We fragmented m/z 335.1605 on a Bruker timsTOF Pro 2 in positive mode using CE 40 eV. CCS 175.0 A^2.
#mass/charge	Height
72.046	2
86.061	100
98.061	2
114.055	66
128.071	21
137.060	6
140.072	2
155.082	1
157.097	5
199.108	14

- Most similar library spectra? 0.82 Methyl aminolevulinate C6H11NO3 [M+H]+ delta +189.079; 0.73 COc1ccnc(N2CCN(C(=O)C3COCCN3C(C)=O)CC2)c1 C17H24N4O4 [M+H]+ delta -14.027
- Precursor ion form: [M+H]+
- Uncharged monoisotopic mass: 334.1529
- Possible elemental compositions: C17H22N2O5 (+1.1 ppm), C12H25F3N2O3S (-1.7 ppm), C20H21F3O (-3.7 ppm), C14H26N2O5S (-9.0 ppm), C13H18N8O3 (+9.1 ppm); 50 CHNOPSFCl formulas within 10 ppm
- Neutral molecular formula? C17H22N2O5
- Write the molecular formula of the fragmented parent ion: C17H23N2O5+
- Molecular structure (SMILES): COc1ccc2c(c1)OCCN(C(=O)C1CN(C(C)=O)CCO1)C2
